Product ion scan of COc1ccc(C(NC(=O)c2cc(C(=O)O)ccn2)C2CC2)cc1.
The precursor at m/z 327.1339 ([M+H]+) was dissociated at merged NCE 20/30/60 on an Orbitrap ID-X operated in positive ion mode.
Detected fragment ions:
161.0961 999
327.1339 634
281.1288 610
91.0541 503
106.0287 456
159.0805 399
167.0452 298
146.0726 294
131.0855 269
78.0337 257
158.0964 255
309.1236 251
121.0648 243
139.0502 231
253.1337 226
129.0698 210
